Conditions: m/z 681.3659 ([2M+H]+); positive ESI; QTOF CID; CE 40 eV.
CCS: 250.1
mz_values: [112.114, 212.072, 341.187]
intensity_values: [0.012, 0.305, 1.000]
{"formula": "C20H24N2O3", "smiles": "CC1CC(CO)CCN1C(=O)c1cccc(OCc2cccnc2)c1"}
